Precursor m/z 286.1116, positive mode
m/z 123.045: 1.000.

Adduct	[M+H]+
Neutral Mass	285.1035
Candidate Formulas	C13H17ClFN3O (-0.3 ppm), C15H21Cl2N (-2.7 ppm), C13H19NO4S (+3.0 ppm), C6H14ClF2N9 (+5.1 ppm), C10H17F2NO6 (+6.8 ppm); 25 CHNOPSFCl formulas within 10 ppm
Formula	C13H19NO4S
Fragments	123.045 C7H7O2+
Smiles	Cc1cc(C)c(C(=O)N2CCC(C)S(=O)(=O)CC2)o1
Name	4-(3,5-dimethylfuran-2-carbonyl)-7-methyl-1lambda6,4-thiazepane-1,1-dione
Instrument	Bruker timsTOF Pro 2
Collision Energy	40 eV
Ccs	160.0
